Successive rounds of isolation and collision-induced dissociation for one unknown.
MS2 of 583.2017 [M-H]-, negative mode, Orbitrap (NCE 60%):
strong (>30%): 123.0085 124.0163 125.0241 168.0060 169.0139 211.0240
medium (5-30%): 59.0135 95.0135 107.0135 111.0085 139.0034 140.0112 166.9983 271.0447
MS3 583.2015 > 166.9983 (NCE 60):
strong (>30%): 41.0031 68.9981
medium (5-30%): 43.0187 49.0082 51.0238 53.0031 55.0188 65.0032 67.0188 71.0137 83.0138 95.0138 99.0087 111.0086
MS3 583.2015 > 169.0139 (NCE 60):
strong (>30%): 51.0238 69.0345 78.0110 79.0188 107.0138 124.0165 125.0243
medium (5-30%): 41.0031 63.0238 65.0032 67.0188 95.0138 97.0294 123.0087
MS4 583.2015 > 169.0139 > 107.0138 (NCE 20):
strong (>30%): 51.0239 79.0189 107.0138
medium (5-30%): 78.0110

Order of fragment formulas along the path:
C27H35O14- -(C20H32O9)-> C7H3O5-
C27H35O14- -(C20H30O9)-> C7H5O5- -(CH2O3)-> C6H3O2-
1. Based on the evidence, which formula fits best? C27H36O14
2. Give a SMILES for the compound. c1(O)cc(C(=O)OCC2OC(OC3(O)C(=CC(C)(C)O)C(=O)C(C)(C)C(=O)C3(C)C)C(O)C(O)C2O)cc(O)c1O
